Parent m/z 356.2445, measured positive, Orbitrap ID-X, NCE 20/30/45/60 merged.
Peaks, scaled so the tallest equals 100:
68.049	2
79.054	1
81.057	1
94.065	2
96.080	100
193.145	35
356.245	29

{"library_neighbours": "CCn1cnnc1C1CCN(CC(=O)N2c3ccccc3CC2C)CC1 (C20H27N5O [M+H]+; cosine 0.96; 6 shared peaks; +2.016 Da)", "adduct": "[M+H]+", "formula": "C20H29N5O", "fragments": "193.145 C10H17N4+, 96.080 C6H10N+", "rdbe": "9", "groups": "amide; tertiary amine; benzene ring; piperidine", "smiles": "C(C)n1cnnc1C1CCN(CC(=O)N(c2ccccc2)C(C)C)CC1"}
